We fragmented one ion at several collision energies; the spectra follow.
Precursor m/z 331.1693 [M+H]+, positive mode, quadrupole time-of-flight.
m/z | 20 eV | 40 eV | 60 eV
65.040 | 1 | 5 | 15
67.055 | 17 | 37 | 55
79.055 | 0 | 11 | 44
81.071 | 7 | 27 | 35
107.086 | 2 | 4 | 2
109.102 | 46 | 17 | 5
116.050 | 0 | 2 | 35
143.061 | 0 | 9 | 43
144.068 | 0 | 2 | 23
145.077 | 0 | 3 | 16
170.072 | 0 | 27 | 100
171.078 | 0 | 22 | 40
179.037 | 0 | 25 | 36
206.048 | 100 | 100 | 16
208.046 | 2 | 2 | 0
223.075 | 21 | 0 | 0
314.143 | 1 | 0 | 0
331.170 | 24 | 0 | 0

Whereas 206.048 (C10H9ClN3+) is the most intense fragment under gentle conditions, 170.072 (C10H8N3+) prevails under harsh ones.
Q: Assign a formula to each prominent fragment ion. 223.075 C10H12ClN4+, 206.048 C10H9ClN3+, 170.072 C10H8N3+, 145.077 C9H9N2+, 143.061 C9H7N2+, 109.102 C8H13+, 81.071 C6H9+, 79.055 C6H7+
Top-ranked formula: C18H23ClN4
Write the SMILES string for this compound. Cc1ccc(CNC(C)C2CC2C2CC2)c(-n2cc(Cl)cn2)n1
